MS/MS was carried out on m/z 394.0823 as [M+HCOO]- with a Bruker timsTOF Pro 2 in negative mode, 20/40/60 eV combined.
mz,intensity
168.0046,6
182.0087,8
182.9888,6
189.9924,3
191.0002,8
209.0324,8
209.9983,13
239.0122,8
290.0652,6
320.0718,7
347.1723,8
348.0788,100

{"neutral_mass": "349.0854", "formula": "C14H13ClFN7O", "smiles": "Cn1ncnc1CCNC(=O)c1cn(-c2cccc(Cl)c2F)nn1", "name": "1-(3-chloro-2-fluorophenyl)-N-[2-(1-methyl-1H-1,2,4-triazol-5-yl)ethyl]-1H-1,2,3-triazole-4-carboxamide"}
